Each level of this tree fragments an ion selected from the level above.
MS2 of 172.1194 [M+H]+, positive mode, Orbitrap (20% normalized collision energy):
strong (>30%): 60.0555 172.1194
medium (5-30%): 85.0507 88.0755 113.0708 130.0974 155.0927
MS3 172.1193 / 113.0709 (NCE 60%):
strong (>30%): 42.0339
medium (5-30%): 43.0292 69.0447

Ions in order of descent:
C6H14N5O+, minus CH5N3 gives C5H9N2O+
{"formula": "C6H13N5O", "smiles": "N=C(N=C(N)N)N1CCOCC1", "name": "N-carbamimidoylmorpholine-4-carboximidamide"}
